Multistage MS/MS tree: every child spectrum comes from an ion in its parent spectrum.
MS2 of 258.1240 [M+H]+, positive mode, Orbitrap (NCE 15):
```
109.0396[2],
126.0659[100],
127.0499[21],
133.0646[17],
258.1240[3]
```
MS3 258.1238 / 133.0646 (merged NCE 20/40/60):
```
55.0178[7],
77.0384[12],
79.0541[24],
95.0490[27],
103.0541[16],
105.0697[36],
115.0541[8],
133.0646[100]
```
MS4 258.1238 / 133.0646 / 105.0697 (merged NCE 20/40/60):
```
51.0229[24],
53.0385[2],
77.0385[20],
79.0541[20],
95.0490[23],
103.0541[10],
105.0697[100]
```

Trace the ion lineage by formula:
C14H16N3O2+, minus C5H7N3O gives C9H9O+, minus CO gives C8H9+
- So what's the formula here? C14H15N3O2
- Tentative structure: c12ccccc1CC(O)C2NC(=O)c1cn(C)cn1
